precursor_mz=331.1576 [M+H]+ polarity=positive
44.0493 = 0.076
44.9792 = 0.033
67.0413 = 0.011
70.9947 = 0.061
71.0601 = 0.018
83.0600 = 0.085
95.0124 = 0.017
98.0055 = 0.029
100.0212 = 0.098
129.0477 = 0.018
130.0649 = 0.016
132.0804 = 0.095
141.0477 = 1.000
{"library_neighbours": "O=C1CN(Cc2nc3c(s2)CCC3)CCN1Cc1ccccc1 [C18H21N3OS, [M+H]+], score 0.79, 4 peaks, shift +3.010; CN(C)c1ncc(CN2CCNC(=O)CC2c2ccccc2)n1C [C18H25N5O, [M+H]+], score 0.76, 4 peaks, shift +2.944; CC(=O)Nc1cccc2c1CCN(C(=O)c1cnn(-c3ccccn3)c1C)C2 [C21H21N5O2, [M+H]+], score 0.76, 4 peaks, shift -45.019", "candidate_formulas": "C10H19FN10S (+1.3 ppm), C9H21ClF2N8O (+2.5 ppm), C17H22N4OS (-3.4 ppm), C10H27N4O4PS (+3.8 ppm); 24 CHNOPSFCl formulas within 5 ppm", "formula": "C17H22N4OS", "smiles": "N1(Cc2cnc(N(C)C)s2)Cc2ccccc2CC1C(=O)NC", "instrument": "Orbitrap ID-X", "collision_energy": "60% (normalized)"}
